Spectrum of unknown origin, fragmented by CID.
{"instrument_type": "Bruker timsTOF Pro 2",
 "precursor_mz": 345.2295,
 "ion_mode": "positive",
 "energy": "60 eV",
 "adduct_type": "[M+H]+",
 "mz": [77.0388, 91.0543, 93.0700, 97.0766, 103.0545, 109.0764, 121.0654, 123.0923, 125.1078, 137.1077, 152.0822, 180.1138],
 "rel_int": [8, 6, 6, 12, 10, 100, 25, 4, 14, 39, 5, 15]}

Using [M+H]+, the arithmetic 345.2295 - 1.0073 gives 344.2222 Da for M.
22 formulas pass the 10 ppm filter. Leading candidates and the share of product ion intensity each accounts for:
C16H29FN4O3 -0.4 ppm, 96%
C19H28N4O2 +2.9 ppm, 100%
C14H29ClN8 +5.4 ppm, 96%
C16H32N4O2S -6.9 ppm, 96%
C12H25FN10O +7.4 ppm, 100%
Coverage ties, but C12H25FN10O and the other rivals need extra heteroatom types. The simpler C19H28N4O2 is right (+2.9 ppm; RDBE 8).
Here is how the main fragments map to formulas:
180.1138 C9H14N3O+, loss of C10H15NO
137.1077 C8H13N2+, loss of C11H16N2O2
125.1078 C7H13N2+, loss of C12H16N2O2
121.0654 C8H9O+, loss of C11H20N4O
109.0764 C6H9N2+, loss of C13H20N2O2
103.0545 C8H7+, loss of C11H22N4O2
97.0766 C5H9N2+, loss of C14H20N2O2
93.0700 C7H9+, loss of C12H20N4O2
77.0388 C6H5+, loss of C13H24N4O2; phenyl
Bond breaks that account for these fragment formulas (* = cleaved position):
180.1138 *C(=O)NCc1c(C)nn(CC)c1C
137.1077 *Cc1c(C)nn(CC)c1C
125.1078 *c1c(C)nn(CC)c1C
121.0654 *c1ccc(OCC)cc1
Compound: CCOc1ccc(C(C)NC(=O)NCc2c(C)nn(CC)c2C)cc1; Formula: C19H28N4O2
Stereochemistry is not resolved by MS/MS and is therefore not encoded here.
